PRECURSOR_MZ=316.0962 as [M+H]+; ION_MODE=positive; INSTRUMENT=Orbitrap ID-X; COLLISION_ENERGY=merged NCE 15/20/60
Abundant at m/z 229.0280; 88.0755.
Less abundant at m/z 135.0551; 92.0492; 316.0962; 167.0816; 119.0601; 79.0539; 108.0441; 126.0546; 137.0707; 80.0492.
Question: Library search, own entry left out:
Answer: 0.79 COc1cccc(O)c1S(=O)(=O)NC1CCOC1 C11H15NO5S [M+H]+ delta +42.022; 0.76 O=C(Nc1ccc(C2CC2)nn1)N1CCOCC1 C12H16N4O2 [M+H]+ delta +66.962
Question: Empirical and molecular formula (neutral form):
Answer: C12H17N3O5S
Question: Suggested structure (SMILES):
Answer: O=C(O)c1cccc(CCNS(=O)(=O)N2CCOCC2)n1
